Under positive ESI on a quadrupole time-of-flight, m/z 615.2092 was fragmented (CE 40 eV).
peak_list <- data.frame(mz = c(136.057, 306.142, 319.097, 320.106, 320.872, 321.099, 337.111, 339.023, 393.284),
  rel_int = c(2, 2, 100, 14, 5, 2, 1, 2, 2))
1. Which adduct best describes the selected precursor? [2M+Na]+
2. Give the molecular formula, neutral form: C15H18ClFN2O
3. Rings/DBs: 7
